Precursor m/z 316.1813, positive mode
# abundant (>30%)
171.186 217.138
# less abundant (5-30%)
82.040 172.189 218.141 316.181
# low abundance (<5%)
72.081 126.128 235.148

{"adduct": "[M+H]+", "neutral_mass": "315.1729", "formula": "C13H25N5O2S", "smiles": "CN(C)CCN(C1CCCCC1)S(=O)(=O)c1cnnn1C", "instrument": "Bruker timsTOF Pro 2", "collision_energy": "20 eV"}
